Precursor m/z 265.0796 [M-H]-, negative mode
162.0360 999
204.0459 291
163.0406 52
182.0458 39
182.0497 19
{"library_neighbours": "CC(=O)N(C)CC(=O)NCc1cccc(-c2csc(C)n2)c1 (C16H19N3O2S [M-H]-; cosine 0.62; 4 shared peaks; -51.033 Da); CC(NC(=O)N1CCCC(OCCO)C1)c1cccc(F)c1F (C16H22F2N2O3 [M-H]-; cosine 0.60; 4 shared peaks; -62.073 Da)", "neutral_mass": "266.0867", "formula": "C13H12F2N2O2", "precursor_ion": "C13H11F2N2O2-", "fragments": "162.0360 C9H5FNO-", "name": "N-[1-(2,4-difluorophenyl)ethyl]-3-methyl-1,2-oxazole-5-carboxamide", "smiles": "Cc1cc(C(=O)NC(C)c2ccc(F)cc2F)on1", "instrument": "Bruker timsTOF Pro 2", "collision_energy": "20 eV", "ccs": "160.9"}
